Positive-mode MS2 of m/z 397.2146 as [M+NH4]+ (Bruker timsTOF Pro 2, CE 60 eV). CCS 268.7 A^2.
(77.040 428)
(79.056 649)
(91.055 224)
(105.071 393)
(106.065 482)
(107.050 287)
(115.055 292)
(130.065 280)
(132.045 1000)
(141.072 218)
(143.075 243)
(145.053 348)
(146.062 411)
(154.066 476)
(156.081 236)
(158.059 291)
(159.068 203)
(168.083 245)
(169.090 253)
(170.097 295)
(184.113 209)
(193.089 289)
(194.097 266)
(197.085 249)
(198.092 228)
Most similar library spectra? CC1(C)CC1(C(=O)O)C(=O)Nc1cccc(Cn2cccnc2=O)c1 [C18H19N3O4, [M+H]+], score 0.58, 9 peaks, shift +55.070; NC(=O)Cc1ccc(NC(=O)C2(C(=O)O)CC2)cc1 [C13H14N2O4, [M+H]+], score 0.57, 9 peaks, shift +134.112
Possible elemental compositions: C13H23F6N5O (+0.2 ppm), C10H27F2N7O4S (-1.5 ppm), C23H25NO4 (+6.4 ppm); 64 CHNOPSFCl formulas within 10 ppm
Which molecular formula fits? C23H25NO4
Assigned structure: O=C(Nc1cccc(COCCc2ccccc2)c1)C1CC2(C1)CC2C(=O)O
